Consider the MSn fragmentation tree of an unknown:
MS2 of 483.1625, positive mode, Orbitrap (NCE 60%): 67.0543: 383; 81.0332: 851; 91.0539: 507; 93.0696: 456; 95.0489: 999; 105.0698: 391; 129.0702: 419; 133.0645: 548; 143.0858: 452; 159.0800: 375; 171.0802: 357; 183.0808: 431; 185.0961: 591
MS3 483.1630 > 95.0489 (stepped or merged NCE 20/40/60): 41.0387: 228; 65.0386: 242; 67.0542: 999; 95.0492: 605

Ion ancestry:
C24H28NaO9+ -(C18H21NaO8)-> C6H7O+
{"adduct": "[M+Na]+", "formula": "C24H28O9", "np_class": "Terpenoids / Diterpenoids / Colensane and Clerodane diterpenoids", "smiles": "CC(=O)OCC12C(=O)CC(C)C3(CC(c4ccoc4)OC3=O)C1CCC(OC(C)=O)C21CO1", "name": "Teucryeminone"}
